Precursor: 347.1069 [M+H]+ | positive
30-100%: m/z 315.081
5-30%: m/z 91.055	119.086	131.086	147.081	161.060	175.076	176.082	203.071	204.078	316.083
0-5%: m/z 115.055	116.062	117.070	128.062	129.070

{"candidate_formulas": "C17H18N2O4S (+2.6 ppm), C10H15FN8O3S (+7.0 ppm), C9H16F6N2O5 (+9.5 ppm); 95 CHNOPSFCl formulas within 10 ppm", "formula": "C17H18N2O4S", "fragments": "315.081 C16H15N2O3S+, 204.078 C12H12O3+, 203.071 C12H11O3+, 175.076 C11H11O2+, 161.060 C10H9O2+, 147.081 C10H11O+, 131.086 C10H11+, 129.070 C10H9+", "smiles": "COC(C)c1nsc(Oc2ccc3c(C(C)C)cc(=O)oc3c2)n1", "instrument": "Bruker timsTOF Pro 2", "collision_energy": "stepped 20/40/60 eV", "ccs": "187.1"}
